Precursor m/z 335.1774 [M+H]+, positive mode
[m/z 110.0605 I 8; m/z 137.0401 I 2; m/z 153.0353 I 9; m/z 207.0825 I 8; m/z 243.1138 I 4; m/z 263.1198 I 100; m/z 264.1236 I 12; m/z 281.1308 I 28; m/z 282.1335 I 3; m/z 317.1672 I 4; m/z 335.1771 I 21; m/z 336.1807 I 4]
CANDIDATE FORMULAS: C18H23FN2O3 (+2.6 ppm), C15H27ClF4O (+4.4 ppm), C16H31O3PS (-9.1 ppm); 40 CHNOPSFCl formulas within 10 ppm
FORMULA: C18H23FN2O3
SMILES: O=C1CCC(CCNC(=O)c2ccc(F)c(COCC3CC3)c2)N1
INSTRUMENT: Bruker timsTOF Pro 2
COLLISION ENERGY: 20 eV
CCS: 185.2
